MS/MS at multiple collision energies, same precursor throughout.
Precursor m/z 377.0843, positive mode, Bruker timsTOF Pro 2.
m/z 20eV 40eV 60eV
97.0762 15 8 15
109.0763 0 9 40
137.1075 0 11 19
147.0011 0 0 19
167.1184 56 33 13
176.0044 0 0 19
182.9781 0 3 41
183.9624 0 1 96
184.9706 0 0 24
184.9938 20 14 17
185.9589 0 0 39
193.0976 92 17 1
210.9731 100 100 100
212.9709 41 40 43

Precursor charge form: [M+H]+. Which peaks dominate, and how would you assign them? 210.9731 C8H4ClN2OS+, 193.0976 C10H13N2O2+, 184.9938 C7H6ClN2S+, 182.9781 C7H4ClN2S+, 167.1184 C9H15N2O+, 147.0011 C7H3N2S+, 137.1075 C8H13N2+, 109.0763 C6H9N2+. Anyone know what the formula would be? C17H17ClN4O2S. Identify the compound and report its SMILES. Cc1c(C2OCCC2C(=O)Nc2nc3ccc(Cl)cc3s2)cnn1C.
